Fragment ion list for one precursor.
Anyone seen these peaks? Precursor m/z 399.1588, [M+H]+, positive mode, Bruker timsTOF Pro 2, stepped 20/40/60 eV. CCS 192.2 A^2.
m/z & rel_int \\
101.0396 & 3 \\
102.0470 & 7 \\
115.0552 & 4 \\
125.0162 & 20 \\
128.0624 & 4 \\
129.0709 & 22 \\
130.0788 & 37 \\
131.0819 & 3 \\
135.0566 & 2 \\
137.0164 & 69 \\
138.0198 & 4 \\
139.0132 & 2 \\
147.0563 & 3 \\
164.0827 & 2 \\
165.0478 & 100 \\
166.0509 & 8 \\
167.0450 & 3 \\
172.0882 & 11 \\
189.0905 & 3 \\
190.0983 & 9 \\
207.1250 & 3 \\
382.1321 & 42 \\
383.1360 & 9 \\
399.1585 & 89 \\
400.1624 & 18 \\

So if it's [M+H]+, the molecule itself is 399.1588 - 1.0073 = 398.1515 Da.
138 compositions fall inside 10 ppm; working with C21H23ClN4O2 (+1.4 ppm; RDBE 12).
My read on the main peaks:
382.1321 C21H21ClN3O2+, loss of ammonia (H3N)
190.0983 C10H12N3O+, loss of C11H12ClNO
165.0478 C10H10Cl+, loss of C11H14N4O2
137.0164 C8H6Cl+, loss of C13H18N4O2
130.0788 C10H10+, loss of C11H14ClN4O2
129.0709 C10H9+, loss of C11H15ClN4O2
125.0162 C7H6Cl+, loss of C14H18N4O2; chlorobenzyl
115.0552 C9H7+, loss of C12H17ClN4O2
102.0470 C8H6+, loss of C13H18ClN4O2
Conclusion: 2-{4-[1-(4-chlorophenyl)cyclobutanecarbonyl]piperazin-1-yl}pyridine-3-carboxamide, C21H23ClN4O2, NC(=O)c1cccnc1N1CCN(C(=O)C2(c3ccc(Cl)cc3)CCC2)CC1.
